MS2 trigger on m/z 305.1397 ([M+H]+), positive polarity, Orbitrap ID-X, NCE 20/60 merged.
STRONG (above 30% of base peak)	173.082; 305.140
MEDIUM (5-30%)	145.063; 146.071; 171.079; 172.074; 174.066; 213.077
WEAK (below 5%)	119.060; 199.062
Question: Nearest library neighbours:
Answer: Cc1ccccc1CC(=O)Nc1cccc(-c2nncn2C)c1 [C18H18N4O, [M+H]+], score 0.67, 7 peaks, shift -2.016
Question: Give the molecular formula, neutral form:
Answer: C18H16N4O
Question: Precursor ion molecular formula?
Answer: C18H17N4O+
Question: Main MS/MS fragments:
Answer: 213.077 C11H9N4O+; 173.082 C9H9N4+; 172.074 C9H8N4+
Question: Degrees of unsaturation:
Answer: 13
Question: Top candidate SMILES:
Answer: O=C(CCc1ccccc1)Nc1cnc(-c2cccnc2)nc1
Question: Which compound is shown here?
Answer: 3-PHENYL-N-[2-(PYRIDIN-3-YL)PYRIMIDIN-5-YL]PROPANAMIDE
